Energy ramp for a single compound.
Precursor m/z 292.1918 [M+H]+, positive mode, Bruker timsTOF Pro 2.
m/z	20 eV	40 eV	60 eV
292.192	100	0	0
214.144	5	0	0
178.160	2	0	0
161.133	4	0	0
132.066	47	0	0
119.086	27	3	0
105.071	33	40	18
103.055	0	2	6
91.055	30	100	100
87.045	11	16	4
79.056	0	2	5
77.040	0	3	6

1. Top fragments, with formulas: 132.066 C5H10NO3+, 119.086 C9H11+, 87.045 C4H7O2+
2. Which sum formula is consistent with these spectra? C17H25NO3
3. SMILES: CCC(CC)(CNC(=O)C1COCCO1)c1ccccc1
